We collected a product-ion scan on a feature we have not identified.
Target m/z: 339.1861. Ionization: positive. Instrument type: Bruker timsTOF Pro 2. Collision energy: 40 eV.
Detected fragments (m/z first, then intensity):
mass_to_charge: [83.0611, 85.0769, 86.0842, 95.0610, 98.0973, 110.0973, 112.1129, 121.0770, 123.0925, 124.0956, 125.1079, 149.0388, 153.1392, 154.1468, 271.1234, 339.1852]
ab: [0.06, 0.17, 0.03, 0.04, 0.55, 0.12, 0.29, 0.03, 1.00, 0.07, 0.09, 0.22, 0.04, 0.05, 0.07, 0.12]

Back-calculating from [M+H]+, 339.1861 - 1.0073 yields a neutral mass of 338.1788 Da.
Note: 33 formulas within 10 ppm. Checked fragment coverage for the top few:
C24H22N2 +1.6 ppm, 97%
C16H23F5N2 +2.0 ppm, 97%
C16H26N4O2S +3.5 ppm, 97%
Fragments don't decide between C16H26N4O2S and C24H22N2 here. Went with C16H26N4O2S (+3.5 ppm, RDBE 6).
How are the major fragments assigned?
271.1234 C11H19N4O2S+, loss of C5H8
154.1468 C9H18N2+, loss of C7H9N2O2S
125.1079 C7H13N2+, loss of C9H14N2O2S
123.0925 C7H11N2+, loss of C9H16N2O2S
112.1129 C7H14N+, loss of C9H13N3O2S
110.0973 C7H12N+, loss of C9H15N3O2S
98.0973 C6H12N+, loss of C10H15N3O2S
85.0769 C4H9N2+, loss of C12H18N2O2S
83.0611 C4H7N2+, loss of C12H20N2O2S
Give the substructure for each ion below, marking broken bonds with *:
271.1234 *N1CCN(S(=O)(=O)c2c3c(nn2C)CCC3)CC1
154.1468 *N1CCN(C2CCCC2)CC1
123.0925 *c1c2c(nn1C)CCC2
85.0769 *N1CCN(*)CC1
Formula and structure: C16H26N4O2S; Cn1nc2c(c1S(=O)(=O)N1CCN(C3CCCC3)CC1)CCC2
